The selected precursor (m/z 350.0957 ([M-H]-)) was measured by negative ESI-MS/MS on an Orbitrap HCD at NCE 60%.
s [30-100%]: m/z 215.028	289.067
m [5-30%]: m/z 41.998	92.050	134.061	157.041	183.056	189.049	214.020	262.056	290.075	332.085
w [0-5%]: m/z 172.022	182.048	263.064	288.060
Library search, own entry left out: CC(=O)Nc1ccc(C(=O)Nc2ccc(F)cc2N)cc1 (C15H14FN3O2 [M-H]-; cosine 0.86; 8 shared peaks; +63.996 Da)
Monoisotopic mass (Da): 351.1041
Candidate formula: C19H17N3O2S
Precursor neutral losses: H2O (water) to 332.085
Diagnostic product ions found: 41.998 = cyanate
Does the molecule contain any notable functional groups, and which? amide; aniline nitrogen; benzene ring; thiophene
Structure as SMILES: CC(=O)Nc1ccc(C(=O)Nc2cc(-c3cccs3)ccc2N)cc1
Compound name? 4-(Acetylamino)-N-[2-amino-5-(2-thienyl)phenyl]benzamide
